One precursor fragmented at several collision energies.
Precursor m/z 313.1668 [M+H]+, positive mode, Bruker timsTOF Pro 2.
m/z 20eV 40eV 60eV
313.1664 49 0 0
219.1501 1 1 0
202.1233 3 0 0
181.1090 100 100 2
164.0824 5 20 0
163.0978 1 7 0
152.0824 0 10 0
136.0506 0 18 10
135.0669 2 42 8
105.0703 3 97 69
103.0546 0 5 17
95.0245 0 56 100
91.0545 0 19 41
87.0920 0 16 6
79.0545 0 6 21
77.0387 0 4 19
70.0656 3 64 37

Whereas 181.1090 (C8H13N4O+) is the most intense fragment under gentle conditions, 95.0245 (C4H3N2O+) prevails under harsh ones.
Major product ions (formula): 181.1090 C8H13N4O+, 164.0824 C8H10N3O+, 152.0824 C7H10N3O+, 136.0506 C6H6N3O+, 135.0669 C6H7N4+, 105.0703 C8H9+, 103.0546 C8H7+, 95.0245 C4H3N2O+
Which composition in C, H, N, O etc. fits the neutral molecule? C17H20N4O2
Please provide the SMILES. O=C(NC1CCN(C(=O)CCc2ccccc2)C1)c1cc[nH]n1
